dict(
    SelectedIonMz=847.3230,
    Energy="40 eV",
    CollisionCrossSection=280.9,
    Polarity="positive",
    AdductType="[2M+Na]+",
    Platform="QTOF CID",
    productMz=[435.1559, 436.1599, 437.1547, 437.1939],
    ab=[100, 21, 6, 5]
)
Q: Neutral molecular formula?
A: C22H25ClN4O2
Q: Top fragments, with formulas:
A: 435.1559 C22H25ClN4NaO2+
